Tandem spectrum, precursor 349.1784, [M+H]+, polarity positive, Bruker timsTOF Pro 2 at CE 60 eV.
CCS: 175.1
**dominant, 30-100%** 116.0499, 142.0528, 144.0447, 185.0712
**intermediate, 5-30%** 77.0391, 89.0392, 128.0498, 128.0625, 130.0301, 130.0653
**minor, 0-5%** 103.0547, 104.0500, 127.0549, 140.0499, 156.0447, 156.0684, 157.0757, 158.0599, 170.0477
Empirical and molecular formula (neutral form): C19H20N6O. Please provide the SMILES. c1cccc(-c2nn(C)cc2C(=O)N2CCN(c3cnccn3)CC2)c1.
